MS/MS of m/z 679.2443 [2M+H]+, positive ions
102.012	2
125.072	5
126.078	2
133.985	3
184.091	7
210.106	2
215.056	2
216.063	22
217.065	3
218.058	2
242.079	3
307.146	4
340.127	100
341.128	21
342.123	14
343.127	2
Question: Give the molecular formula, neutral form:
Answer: C14H21N5OS2
Question: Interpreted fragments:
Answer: 184.091 C8H14N3S+, 133.985 C2H4N3S2+, 125.072 C6H9N2O+
Question: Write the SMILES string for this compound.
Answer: n1nc(CC)oc1C(C)Sc1nnc(NC2CCCCC2)s1
Question: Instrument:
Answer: Bruker timsTOF Pro 2
Question: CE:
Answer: 20/40/60 eV combined
Question: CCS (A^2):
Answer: 254.5
